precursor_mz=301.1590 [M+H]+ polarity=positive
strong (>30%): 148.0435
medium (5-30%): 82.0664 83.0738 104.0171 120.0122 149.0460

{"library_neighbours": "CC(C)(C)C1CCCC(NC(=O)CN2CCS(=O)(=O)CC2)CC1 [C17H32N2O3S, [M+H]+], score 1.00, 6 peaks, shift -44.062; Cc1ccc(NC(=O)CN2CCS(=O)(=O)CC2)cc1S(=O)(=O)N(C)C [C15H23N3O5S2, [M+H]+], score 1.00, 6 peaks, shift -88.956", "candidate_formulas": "C9H19F3N6O2 (-1.4 ppm), C14H24N2O3S (+3.2 ppm), C12H21FN6S (-5.1 ppm); 28 CHNOPSFCl formulas within 10 ppm", "formula": "C14H24N2O3S", "precursor_ion": "C14H25N2O3S+", "fragments": "148.0435 C5H10NO2S+; 120.0122 C3H6NO2S+; 104.0171 C3H6NOS+; 83.0738 C5H9N+; 82.0664 C5H8N+", "rdbe": "4", "smiles": "O=C(CN1CCS(=O)(=O)CC1)N1CCC2(CCC2)CC1", "instrument": "Bruker timsTOF Pro 2", "collision_energy": "60 eV", "ccs": "177.3"}
